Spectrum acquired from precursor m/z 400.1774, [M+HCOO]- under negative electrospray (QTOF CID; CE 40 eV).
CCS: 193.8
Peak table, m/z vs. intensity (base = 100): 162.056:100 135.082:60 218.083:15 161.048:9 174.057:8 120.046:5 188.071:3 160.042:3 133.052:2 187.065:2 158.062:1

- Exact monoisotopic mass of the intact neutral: 355.1784
- The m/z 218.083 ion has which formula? C12H12NO3-
- what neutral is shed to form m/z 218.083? C10H14O3
- Composition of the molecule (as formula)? C21H25NO4
- How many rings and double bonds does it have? 10
- Structure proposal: Cc1ccc(C)c(OCC(O)COc2ccc3c(c2)NC(=O)CC3)c1C
